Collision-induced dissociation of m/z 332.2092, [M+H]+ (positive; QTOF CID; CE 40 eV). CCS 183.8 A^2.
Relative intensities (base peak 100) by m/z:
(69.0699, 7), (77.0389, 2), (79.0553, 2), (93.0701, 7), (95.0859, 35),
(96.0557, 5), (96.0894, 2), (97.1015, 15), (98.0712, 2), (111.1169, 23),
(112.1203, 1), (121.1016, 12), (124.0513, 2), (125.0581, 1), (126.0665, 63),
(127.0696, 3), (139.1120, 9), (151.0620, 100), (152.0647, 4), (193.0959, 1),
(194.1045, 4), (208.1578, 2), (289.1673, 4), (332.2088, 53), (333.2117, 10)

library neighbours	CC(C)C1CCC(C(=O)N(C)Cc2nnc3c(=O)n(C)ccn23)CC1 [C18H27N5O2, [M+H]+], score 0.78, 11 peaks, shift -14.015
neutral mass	331.2008
candidate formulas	C12H28F3N5S (+0.5 ppm), C17H25N5O2 (+3.3 ppm), C14H26F5N3 (-8.3 ppm); 16 CHNOPSFCl formulas within 10 ppm
formula	C17H25N5O2
rdbe	8
smiles	CC1CCCCC1CC(=O)N(C)Cc1nnc2c(=O)n(C)ccn12
